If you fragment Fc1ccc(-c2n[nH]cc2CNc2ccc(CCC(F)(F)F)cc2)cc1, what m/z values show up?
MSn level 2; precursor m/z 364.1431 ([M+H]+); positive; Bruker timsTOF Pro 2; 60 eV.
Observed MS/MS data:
medium, 5-30%:
121.0455 163.0668 109.0451 175.0669 128.0504 136.0565 106.0656 118.0651
strong, >30%:
148.0560 158.0413 119.0735 202.0842
Collision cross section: 185.1
